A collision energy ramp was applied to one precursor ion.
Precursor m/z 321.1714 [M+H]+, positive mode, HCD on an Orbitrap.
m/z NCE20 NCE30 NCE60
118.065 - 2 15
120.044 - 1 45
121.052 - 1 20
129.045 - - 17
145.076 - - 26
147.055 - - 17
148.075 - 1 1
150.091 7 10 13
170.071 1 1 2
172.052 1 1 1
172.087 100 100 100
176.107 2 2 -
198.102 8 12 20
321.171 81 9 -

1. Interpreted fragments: 198.102 C12H12N3+; 172.087 C10H10N3+; 150.091 C9H12NO+; 145.076 C9H9N2+; 129.045 C8H5N2+; 121.052 C7H7NO+; 120.044 C7H6NO+; 118.065 C8H8N+
2. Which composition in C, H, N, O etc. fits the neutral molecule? C19H20N4O
3. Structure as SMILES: N1(c2cnc3ccccc3n2)CCN(c2ccccc2OC)CC1
